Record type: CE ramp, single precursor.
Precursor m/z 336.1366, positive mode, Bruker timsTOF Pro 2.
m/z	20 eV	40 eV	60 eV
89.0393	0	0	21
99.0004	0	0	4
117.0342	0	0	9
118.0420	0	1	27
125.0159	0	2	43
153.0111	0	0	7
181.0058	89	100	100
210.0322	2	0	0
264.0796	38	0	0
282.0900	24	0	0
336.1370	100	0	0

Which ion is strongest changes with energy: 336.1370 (C18H23ClNO3+) at the low end, 181.0058 (C9H6ClO2+) at the high end.
State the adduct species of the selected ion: [M+H]+. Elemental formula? C18H22ClNO3. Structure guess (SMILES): O=C(c1cc(Cl)cc2c1OCC2)N1CCC(OC2CCC2)CC1. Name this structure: 1-(5-chloro-2,3-dihydro-1-benzofuran-7-carbonyl)-4-cyclobutoxypiperidine.
